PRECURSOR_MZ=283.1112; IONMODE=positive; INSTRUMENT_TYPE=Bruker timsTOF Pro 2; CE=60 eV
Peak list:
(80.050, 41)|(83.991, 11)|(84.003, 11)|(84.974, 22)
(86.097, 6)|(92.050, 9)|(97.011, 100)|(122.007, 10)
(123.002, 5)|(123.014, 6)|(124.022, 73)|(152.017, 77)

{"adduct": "[M+H]+", "formula": "C13H18N2O3S", "precursor_ion": "C13H19N2O3S+", "fragments": "152.017 C7H6NOS+; 124.022 C6H6NS+; 83.991 C3H2NS+", "smiles": "CCCC(C)(NC(=O)c1csc(C2CC2)n1)C(=O)O"}
